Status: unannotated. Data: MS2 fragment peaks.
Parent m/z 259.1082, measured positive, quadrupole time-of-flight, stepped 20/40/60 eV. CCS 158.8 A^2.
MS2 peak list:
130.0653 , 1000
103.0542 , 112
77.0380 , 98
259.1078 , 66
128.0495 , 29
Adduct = [M+H]+
Formula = C14H14N2O3
Smiles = O=C(O)C1CN(C(=O)Cn2ccc3ccccc32)C1
